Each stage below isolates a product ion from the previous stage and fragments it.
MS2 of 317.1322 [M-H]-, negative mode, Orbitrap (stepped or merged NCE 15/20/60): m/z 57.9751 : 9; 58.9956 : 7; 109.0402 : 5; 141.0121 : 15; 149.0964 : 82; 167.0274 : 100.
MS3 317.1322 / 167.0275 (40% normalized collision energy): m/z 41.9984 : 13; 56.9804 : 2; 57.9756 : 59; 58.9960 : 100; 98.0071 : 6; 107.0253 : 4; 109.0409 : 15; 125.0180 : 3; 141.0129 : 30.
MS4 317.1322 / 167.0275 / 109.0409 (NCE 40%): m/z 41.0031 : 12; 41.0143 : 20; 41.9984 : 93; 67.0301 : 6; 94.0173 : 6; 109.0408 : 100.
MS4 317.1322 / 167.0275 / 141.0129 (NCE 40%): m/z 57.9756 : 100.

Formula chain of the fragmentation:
C17H21N2O2S-, minus C10H14O gives C7H7N2OS-, minus C2H2S gives C5H5N2O-
C17H21N2O2S-, minus C10H14O gives C7H7N2OS-, minus C2H2 gives C5H5N2OS-
Formula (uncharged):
C17H22N2O2S
What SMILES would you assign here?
Cc1ccc(C(C)C)c(OCCSc2nc(=O)cc(C)[nH]2)c1
